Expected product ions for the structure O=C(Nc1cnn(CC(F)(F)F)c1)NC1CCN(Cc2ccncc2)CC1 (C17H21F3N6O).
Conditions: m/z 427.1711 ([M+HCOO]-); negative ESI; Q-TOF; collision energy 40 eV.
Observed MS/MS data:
```text
381.1657; 8 <C17H20F3N6O->,
216.1141; 19 <C12H14N3O->,
164.0444; 100 <C5H5F3N3->,
144.0381; 11 <C5H4F2N3->,
137.0334; 3,
124.0317; 6 <C5H3FN3->,
117.0267; 9,
97.0204; 9,
96.0246; 2,
94.0409; 6 <C4H4N3->,
81.0333; 11 <C5H5O->
```
CCS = 207.4
